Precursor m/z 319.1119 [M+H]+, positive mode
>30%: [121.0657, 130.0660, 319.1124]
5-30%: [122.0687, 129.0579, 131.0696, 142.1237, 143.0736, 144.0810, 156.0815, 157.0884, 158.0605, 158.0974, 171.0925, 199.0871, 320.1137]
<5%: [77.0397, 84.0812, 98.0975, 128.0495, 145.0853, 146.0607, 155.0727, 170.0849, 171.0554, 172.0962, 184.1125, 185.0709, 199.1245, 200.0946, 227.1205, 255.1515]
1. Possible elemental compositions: C8H20ClFN6O2S (+1.6 ppm), C13H25ClF2S2 (-2.5 ppm), C16H18N2O3S (+2.5 ppm), C14H23O4PS (-2.7 ppm), C9H15FN8O2S (+7.4 ppm); 65 CHNOPSFCl formulas within 10 ppm
2. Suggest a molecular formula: C16H18N2O3S
3. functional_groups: amide; sulfone; benzene ring; pyridine
4. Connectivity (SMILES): CC1C(C)S(=O)(=O)CCN1C(=O)c1ccnc2ccccc12
5. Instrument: Bruker timsTOF Pro 2
6. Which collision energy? 40 eV
7. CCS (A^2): 175.4
